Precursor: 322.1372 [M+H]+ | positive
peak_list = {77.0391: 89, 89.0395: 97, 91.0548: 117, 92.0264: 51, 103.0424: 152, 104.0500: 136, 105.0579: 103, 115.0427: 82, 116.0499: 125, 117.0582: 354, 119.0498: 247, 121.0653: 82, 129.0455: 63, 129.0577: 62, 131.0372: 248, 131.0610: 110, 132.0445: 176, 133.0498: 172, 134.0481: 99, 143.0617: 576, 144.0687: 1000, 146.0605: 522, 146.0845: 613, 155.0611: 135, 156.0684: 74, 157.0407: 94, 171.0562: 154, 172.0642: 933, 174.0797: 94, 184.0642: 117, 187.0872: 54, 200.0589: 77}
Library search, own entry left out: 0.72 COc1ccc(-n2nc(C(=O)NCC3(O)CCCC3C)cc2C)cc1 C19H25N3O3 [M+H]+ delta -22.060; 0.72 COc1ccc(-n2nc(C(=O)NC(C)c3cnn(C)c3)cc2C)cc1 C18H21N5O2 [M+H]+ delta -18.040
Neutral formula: C16H17F2N3O2
Which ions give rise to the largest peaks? 144.0687 C9H8N2+, 117.0582 C5H8FNO+, 103.0424 C4H6FNO+
In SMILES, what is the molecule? COc1ccc(-n2nc(C(=O)NC3(C(F)F)CC3)cc2C)cc1
Instrument: Bruker timsTOF Pro 2
Which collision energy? 60 eV
Collision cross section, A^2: 173.6
